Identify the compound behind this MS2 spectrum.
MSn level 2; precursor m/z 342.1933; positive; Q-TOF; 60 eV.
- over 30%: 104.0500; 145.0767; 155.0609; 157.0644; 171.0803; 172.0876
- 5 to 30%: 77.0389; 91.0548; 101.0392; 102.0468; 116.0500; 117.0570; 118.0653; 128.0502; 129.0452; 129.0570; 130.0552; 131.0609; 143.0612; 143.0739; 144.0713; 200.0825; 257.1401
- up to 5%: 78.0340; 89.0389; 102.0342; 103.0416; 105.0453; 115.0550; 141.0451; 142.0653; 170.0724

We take [M+H]+, so the intact neutral weighs 342.1933 - 1.0073 = 341.1860 Da.
Formula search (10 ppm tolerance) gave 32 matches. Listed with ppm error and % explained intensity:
C18H23N5O2 +2.5 ppm, 90%
C13H21F2N9 -8.1 ppm, 75%
C23H23N3 -9.3 ppm, 87%
C16H22F3N5 +9.7 ppm, 78%
Peak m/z 200.0825 is consistent with C11H10N3O+, a subformula of C18H23N5O2 but not of C23H23N3.
Best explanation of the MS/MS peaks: C18H23N5O2 (+2.5 ppm, RDBE 10).
With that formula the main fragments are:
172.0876 C10H10N3+, loss of C8H14N2O2
171.0803 C12H11O+, loss of C6H13N5O
157.0644 C11H9O+, loss of C7H15N5O
155.0609 C10H7N2+, loss of C8H17N3O2
145.0767 C9H9N2+, loss of C9H15N3O2
128.0502 C9H6N+, loss of C9H18N4O2
118.0653 C8H8N+, loss of C10H16N4O2
116.0500 C8H6N+, loss of C10H18N4O2
104.0500 C7H6N+, loss of C11H18N4O2
On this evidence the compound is 1,3,3-trimethyl-4-{3-[(1-methyl-1H-pyrazol-4-yl)amino]benzoyl}piperazin-2-one (C18H23N5O2), SMILES CN1CCN(C(=O)c2cccc(Nc3cnn(C)c3)c2)C(C)(C)C1=O.
